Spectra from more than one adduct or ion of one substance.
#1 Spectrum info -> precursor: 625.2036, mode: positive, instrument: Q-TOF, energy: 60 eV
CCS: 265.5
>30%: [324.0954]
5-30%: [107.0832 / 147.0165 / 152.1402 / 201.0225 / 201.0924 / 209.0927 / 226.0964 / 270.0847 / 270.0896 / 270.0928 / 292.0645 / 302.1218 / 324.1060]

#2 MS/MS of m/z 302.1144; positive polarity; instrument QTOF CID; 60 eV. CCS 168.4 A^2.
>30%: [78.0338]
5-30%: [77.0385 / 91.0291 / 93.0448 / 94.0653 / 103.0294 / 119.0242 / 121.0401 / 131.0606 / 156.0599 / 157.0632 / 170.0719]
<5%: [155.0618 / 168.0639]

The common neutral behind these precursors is 301.1072 from 625.2036 as [2M+Na]+, 301.1071 from 302.1144 as [M+H]+.
Q: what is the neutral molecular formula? C15H15N3O4. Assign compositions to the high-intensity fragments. from the [M+H]+ precursor, 170.0719 C10H8N3+, 121.0401 C6H5N2O+, 119.0242 C6H3N2O+, 91.0291 C5H3N2+, 78.0338 C5H4N+. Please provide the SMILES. COC(=O)c1ncccc1NC(=O)c1noc2c1CCCC2.
